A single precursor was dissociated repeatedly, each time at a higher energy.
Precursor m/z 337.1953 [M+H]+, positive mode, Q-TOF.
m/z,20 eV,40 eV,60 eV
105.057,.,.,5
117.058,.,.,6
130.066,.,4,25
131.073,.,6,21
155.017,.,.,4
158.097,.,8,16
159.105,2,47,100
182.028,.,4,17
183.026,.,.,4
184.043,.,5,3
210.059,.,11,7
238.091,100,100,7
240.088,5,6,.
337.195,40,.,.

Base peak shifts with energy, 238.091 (C12H16NO2S+) first, then 159.105 (C11H13N+) at the top of the ramp.
Formula	C18H28N2O2S
Smiles	CS(=O)(=O)c1ccc(N2CCCC(N3CCCCCC3)C2)cc1
